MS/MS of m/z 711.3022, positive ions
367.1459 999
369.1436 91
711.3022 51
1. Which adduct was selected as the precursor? [2M+Na]+
2. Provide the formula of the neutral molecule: C19H24N2O2S
3. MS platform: Bruker timsTOF Pro 2
4. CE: 20 eV
5. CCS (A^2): 263.9
